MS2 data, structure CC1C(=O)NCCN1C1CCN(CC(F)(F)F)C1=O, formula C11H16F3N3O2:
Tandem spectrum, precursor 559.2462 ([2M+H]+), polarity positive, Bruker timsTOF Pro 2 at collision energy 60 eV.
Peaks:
* 70.0652 = 3
* 86.0849 = 3
* 112.0366 = 2
* 207.0740 = 7
* 209.0900 = 100
* 252.1324 = 69
Collision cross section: 210.4
